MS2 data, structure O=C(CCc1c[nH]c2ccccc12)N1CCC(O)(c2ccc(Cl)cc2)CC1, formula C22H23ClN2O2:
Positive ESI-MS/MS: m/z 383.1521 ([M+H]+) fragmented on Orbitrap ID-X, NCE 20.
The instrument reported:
44.050:3[C2H6N+] 130.065:23[C9H8N+] 156.081:5[C11H10N+] 158.097:6[C11H12N+] 165.047:2[C10H10Cl+] 172.076:43[C11H10NO+] 177.047:73[C11H10Cl+] 184.076:4[C12H10NO+] 189.102:3[C11H13N2O+] 194.073:39[C11H13ClN+] 201.102:100[C12H13N2O+] 213.103:44[C13H13N2O+] 306.105:4 365.142:73[C22H22ClN2O+] 383.153:3[C22H24ClN2O2+]
